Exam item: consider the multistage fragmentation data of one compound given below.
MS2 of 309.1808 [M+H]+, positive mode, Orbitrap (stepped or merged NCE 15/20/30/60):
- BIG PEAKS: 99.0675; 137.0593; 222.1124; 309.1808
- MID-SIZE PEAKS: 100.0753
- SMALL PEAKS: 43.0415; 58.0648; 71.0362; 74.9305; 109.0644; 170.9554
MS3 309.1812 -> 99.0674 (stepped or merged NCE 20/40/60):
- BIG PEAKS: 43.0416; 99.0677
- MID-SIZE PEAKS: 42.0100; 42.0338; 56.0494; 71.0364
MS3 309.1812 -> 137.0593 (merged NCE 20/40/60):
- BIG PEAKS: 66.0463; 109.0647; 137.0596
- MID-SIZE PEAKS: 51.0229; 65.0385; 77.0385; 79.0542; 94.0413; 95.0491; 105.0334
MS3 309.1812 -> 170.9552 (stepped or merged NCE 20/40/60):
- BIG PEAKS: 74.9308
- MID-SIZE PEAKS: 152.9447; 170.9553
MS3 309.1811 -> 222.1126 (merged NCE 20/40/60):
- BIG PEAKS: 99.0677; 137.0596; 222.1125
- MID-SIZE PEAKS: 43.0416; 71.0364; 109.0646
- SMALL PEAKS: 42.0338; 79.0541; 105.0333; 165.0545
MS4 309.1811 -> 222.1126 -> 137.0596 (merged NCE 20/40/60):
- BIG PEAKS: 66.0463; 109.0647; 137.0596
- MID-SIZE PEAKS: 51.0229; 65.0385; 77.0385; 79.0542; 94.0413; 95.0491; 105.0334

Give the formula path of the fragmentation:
C16H25N2O4+ -(C11H16NO3)-> C5H9NO+
C16H25N2O4+ -(C8H16N2O2)-> C8H9O2+
C16H25N2O4+ -(C4H9NO)-> C12H16NO3+ -(C4H7NO)-> C8H9O2+
Molecular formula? C16H24N2O4
Structure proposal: COc1ccc(OCC(=O)NCCCN2CCOCC2)cc1
